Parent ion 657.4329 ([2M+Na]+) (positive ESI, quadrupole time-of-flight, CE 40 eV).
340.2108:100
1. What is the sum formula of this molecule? C17H27N5O
2. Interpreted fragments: 340.2108 C17H27N5NaO+
